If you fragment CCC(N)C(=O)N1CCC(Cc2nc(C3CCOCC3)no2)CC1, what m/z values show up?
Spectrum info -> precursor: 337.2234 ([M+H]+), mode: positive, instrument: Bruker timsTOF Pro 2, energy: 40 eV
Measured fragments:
252.1709:100 82.0653:53 126.0923:39 127.0876:32 83.0496:12 110.0609:8
Collision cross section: 175.9
